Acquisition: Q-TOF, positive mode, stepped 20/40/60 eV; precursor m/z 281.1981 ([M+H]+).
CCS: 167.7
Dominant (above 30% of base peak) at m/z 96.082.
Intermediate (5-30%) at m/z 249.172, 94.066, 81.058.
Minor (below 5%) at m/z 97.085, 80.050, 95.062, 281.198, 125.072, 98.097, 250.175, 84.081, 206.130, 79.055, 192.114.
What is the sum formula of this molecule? C14H24N4O2
Observed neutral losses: CH4O (methanol) to 249.172
Structure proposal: COC(C(=O)N(C)C1CCN(C)CC1)c1cnn(C)c1
